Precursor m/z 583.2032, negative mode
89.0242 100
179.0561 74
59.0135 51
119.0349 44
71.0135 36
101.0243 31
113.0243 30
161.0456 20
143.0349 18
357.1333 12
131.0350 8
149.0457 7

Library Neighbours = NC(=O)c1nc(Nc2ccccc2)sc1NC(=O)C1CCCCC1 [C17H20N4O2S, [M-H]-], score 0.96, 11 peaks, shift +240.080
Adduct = [M+HCOO]-
Neutral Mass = 538.2050
Candidate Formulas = C26H34O12 (-0.1 ppm), C15H27F5N10O6 (+2.7 ppm), C21H38Cl2F2N2O7 (+4.8 ppm); 236 CHNOPSFCl formulas within 5 ppm
Formula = C26H34O12
Name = Tanegoside (Not validated)
Smiles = c1cc(C2OCC(C(OC3OC(CO)C(O)C(O)C3O)c3ccc(O)c(OC)c3)C2CO)cc(OC)c1O
Instrument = Orbitrap ID-X
Collision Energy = NCE 20%
